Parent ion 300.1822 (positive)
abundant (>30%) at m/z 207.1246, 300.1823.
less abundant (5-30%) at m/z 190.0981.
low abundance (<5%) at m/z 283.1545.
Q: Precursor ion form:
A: [M+H]+
Q: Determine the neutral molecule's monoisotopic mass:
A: 299.1746
Q: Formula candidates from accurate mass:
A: C16H21N5O (+1.0 ppm), C12H26FNO6 (+1.7 ppm), C16H29NS2 (+2.6 ppm), C13H22FN5O2 (-2.8 ppm), C8H25N7O3S (+3.2 ppm); 16 CHNOPSFCl formulas within 10 ppm
Q: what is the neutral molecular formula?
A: C16H21N5O
Q: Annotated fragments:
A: 283.1545 C16H19N4O+; 207.1246 C10H15N4O+; 190.0981 C10H12N3O+
Q: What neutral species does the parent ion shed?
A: H3N (ammonia) to 283.1545
Q: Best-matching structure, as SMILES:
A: NC(=O)c1cc(C2CCCN(CCc3ccccn3)C2)n[nH]1
Q: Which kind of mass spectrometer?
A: Bruker timsTOF Pro 2
Q: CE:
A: 20 eV
Q: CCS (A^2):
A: 168.8
